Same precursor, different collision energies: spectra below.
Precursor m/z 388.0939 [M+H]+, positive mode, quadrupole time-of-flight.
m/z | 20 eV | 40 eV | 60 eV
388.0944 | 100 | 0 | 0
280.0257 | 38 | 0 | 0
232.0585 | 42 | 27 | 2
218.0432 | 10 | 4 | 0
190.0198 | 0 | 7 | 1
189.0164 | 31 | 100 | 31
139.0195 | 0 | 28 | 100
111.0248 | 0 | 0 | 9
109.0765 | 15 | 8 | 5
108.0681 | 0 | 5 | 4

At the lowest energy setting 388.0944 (C16H17F3N3O3S+) is the base peak; at the highest, 139.0195 (C7H4FO2+) is.
1. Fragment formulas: 280.0257 C10H9F3NO3S+, 232.0585 C10H9F3NO2+, 139.0195 C7H4FO2+, 109.0765 C6H9N2+
2. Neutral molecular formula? C16H16F3N3O3S
3. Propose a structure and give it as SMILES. Cn1cc(C2CS(=O)CCN2C(=O)c2ccc(OC(F)F)c(F)c2)cn1
4. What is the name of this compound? 4-[4-(difluoromethoxy)-3-fluorobenzoyl]-3-(1-methyl-1H-pyrazol-4-yl)-1lambda4-thiomorpholin-1-one
